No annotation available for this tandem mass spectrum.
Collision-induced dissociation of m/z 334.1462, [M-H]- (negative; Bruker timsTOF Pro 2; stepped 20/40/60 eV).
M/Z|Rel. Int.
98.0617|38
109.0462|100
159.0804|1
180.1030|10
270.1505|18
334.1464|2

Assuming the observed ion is [M-H]-, M is 334.1462 + 1.0073 = 335.1535 Da.
Elemental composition C18H22FNO4 (+0.6 ppm, RDBE 8), picked from 41 formulas within 10 ppm.
Diagnostic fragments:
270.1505 C17H20NO2-, loss of CHFO2
180.1030 C10H14NO2-, loss of C8H7FO2
109.0462 C7H6F-, loss of C11H15NO4
98.0617 C5H8NO-, loss of C13H13FO3
Substructures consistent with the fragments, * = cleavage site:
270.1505 *c1ccccc1CC1(O)CCN(C(=O)C2(*)CCC2)CC1
180.1030 *C1(O)CCN(C(=O)C2(*)CCC2)CC1
109.0462 *Cc1ccccc1F
98.0617 *N1CCC(*)(O)CC1
Matched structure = 1-{4-[(2-fluorophenyl)methyl]-4-hydroxypiperidine-1-carbonyl}cyclobutane-1-carboxylic acid, C18H22FNO4, C(c1ccccc1F)C1(O)CCN(C(=O)C2(C(=O)O)CCC2)CC1
